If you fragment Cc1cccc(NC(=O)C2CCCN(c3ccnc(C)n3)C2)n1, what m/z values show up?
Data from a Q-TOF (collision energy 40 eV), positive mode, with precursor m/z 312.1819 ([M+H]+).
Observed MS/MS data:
Abundant [above 30% of base peak]: [111.0558,176.1188 [C10H14N3+],204.1137 [C11H14N3O+]]
Less abundant [5-30%]: [92.0503 [C6H6N+],93.0452 [C5H5N2+],94.0659 [C6H8N+],109.0762 [C6H9N2+],110.0723 [C5H8N3+],121.0764 [C7H9N2+],122.0725 [C6H8N3+],135.0563 [C7H7N2O+],148.0873 [C8H10N3+],175.0871 [C10H11N2O+],185.1078 [C12H13N2+],186.1037 [C11H12N3+],203.1184 [C12H15N2O+]]
Low abundance [below 5%]: [67.0546 [C5H7+],70.0296 [C3H4NO+],135.0926 [C8H11N2+],294.1724 [C17H20N5+]]
Ion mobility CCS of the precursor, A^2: 179.8
